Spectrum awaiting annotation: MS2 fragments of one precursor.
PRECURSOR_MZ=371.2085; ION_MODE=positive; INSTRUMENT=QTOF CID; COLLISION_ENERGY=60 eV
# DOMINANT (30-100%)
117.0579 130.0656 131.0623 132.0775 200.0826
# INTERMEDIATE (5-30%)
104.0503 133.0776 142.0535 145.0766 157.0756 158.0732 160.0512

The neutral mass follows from [M+H]+ as 371.2085 - 1.0073 = 370.2012 Da.
Within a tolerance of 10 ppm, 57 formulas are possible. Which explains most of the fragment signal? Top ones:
C20H26N4O3 +2.0 ppm, 100%
C14H27N8O2P +4.8 ppm, 100%
C13H23FN10O2 +6.1 ppm, 100%
Coverage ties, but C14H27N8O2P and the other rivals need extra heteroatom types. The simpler C20H26N4O3 is right (+2.0 ppm; RDBE 10).
Proposed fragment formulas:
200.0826 C11H10N3O+, loss of C9H17NO2
160.0512 C8H6N3O+, loss of C12H21NO2
157.0756 C10H9N2+, loss of C10H18N2O3
145.0766 C9H9N2+, loss of C11H18N2O3
142.0535 C9H6N2+, loss of C11H21N2O3
133.0776 C8H9N2+, loss of C12H18N2O3
131.0623 C8H7N2+, loss of C12H20N2O3
130.0656 C9H8N+, loss of C11H19N3O3
117.0579 C8H7N+, loss of C12H20N3O3
Fragment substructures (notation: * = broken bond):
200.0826 *C(=O)Nc1cc(C)n(-c2ccccc2)n1
157.0756 *c1cc(C)n(-c2ccccc2)n1
145.0766 *c1cc(*)n(-c2ccccc2)n1
142.0535 *c1cc(*)n(-c2ccccc2)n1
The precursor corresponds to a C20H26N4O3 species with structure Cc1cc(NC(=O)N2CC(C)OC3(CCOC3C)C2)nn1-c1ccccc1.
